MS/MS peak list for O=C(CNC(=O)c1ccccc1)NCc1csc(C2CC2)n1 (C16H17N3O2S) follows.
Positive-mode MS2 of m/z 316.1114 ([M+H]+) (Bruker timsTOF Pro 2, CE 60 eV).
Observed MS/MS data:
• 68.0496 (2)
• 70.9951 (18)
• 77.0387 (100) "C6H5+"
• 79.0544 (12) "C6H7+"
• 105.0340 (63) "C7H5O+"
• 107.0496 (8) "C7H7O+"
• 138.0377 (16) "C7H8NS+"
Collision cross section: 171.1
